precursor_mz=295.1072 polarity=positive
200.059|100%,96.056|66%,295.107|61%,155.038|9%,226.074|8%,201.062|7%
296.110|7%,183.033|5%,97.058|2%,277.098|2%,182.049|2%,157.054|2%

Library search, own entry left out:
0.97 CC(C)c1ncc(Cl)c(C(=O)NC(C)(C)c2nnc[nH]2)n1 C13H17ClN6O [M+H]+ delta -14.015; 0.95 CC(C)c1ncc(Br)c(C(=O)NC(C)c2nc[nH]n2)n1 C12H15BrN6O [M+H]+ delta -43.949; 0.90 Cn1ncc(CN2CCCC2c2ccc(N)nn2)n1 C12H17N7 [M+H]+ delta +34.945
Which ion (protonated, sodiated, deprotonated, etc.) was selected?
[M+H]+
Give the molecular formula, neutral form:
C12H15ClN6O
functional_groups:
amide, pyrimidine, aryl chloride
Write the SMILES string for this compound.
C(=O)(NC(C)c1nc[nH]n1)c1nc(C(C)C)ncc1Cl
Instrument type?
Bruker timsTOF Pro 2
Energy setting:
20 eV
Collision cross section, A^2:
171.9
